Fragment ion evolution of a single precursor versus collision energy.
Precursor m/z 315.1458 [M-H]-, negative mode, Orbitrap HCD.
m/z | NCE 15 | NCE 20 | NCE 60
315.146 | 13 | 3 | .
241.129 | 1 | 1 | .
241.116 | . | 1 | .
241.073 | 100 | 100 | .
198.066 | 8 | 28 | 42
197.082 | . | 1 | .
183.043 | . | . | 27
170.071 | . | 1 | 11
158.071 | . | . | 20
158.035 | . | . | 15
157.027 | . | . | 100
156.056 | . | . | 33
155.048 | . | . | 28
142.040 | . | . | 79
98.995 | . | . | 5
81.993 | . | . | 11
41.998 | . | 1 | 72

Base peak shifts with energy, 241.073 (C12H9N4O2-) first, then 157.027 (C8H3N3O-) at the top of the ramp.
Fragments	241.073 C12H9N4O2-; 198.066 C11H8N3O-; 183.043 C10H5N3O-; 170.071 C10H8N3-; 158.071 C9H8N3-; 158.035 C8H4N3O-; 157.027 C8H3N3O-; 156.056 C9H6N3-
Formula	C16H20N4O3
Smiles	CC1Nc2cc(C#N)ccc2NC(=O)C1NC(=O)OC(C)(C)C
